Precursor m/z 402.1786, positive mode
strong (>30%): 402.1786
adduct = [M+Na]+
neutral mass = 379.1896
formula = C22H25N3O3
instrument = Orbitrap ID-X
collision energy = NCE 20%
